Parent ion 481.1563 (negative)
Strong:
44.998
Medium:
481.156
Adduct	[M+HCOO]-
Neutral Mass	436.1583
Candidate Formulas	C18H19F3N8O2 (-0.5 ppm), C16H29F4N2O3PS (+1.9 ppm), C20H23ClF2N6O (-2.1 ppm), C15H29FO13 (-2.6 ppm), C13H22F2N10O3S (+3.6 ppm); 105 CHNOPSFCl formulas within 5 ppm
Formula	C18H19F3N8O2
Groups	pyrrolidine; pyrimidine; trifluoromethyl
Smiles	O=c1cc(N2CC3CN(c4ccc5nnc(C(F)(F)F)n5n4)CC3C2)n(C)c(=O)n1C
Instrument	Orbitrap ID-X
Collision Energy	merged NCE 15/20/60
